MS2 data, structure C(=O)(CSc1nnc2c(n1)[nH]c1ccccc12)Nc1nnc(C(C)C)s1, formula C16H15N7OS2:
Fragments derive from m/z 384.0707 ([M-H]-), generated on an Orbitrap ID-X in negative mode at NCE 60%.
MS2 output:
[57.9750,182] / [72.9746,36] / [72.9857,56] / [84.9856,41] / [142.0399,1000] / [185.0162,81] / [201.0223,46] / [209.0561,63] / [241.0173,30]
